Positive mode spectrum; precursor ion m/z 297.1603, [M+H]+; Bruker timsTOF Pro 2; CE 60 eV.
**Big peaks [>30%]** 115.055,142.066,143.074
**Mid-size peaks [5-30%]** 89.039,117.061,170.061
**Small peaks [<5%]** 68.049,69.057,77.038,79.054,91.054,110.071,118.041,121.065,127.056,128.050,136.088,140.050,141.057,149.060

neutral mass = 296.1525
precursor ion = C18H21N2O2+
formula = C18H20N2O2
groups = amide, alcohol, benzene ring, pyridine, pyrrolidine
smiles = O=C(Cc1cnc2ccccc2c1)N1CCC(O)(C2CC2)C1
